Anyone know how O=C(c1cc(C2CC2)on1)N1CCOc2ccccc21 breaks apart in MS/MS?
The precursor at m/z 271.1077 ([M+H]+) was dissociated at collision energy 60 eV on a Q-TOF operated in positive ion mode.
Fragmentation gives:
120.045;100 134.060;42 106.029;41 106.065;33 77.039;31 79.055;26 78.034;23 135.068;22 93.034;16 136.040;13 69.033;11 65.039;7
Ion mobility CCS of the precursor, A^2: 158.9
